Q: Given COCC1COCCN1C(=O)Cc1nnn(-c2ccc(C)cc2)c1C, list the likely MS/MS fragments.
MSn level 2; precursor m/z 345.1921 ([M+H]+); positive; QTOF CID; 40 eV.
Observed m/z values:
158.097 | 100; 98.060 | 18 <C5H8NO+>; 186.092 | 13; 128.071 | 10 <C6H10NO2+>; 143.074 | 10; 130.087 | 8 <C6H12NO2+>; 100.076 | 7 <C5H10NO+>; 214.098 | 5 <C12H12N3O+>; 157.090 | 5; 132.102 | 4 <C6H14NO2+>; 132.081 | 4
CCS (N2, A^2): 186.4
